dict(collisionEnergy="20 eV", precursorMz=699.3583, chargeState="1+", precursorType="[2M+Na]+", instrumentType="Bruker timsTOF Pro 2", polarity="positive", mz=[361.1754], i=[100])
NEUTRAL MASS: 338.1855
FORMULA: C18H22N6O
